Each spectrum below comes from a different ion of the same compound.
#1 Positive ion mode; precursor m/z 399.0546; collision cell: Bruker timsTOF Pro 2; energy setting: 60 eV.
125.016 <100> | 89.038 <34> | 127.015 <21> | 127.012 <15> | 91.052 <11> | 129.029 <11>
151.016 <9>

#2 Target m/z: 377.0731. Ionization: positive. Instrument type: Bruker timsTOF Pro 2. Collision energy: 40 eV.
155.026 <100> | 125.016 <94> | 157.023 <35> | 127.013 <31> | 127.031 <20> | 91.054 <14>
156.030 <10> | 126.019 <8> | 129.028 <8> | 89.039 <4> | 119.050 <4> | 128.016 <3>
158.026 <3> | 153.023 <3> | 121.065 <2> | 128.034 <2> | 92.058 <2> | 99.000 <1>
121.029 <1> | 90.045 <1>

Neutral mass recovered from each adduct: 376.0654 from 399.0546 as [M+Na]+; 376.0658 from 377.0731 as [M+H]+.
Composition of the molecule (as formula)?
C18H17ClN2O3S
For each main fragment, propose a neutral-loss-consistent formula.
from the [M+H]+ precursor, 155.026 C8H8ClO+; 127.031 C7H8Cl+; 125.016 C7H6Cl+; 91.054 C7H7+; 89.039 C7H5+
Which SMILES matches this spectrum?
CCOc1ccccc1-c1nnc(SCc2c(Cl)cccc2OC)o1
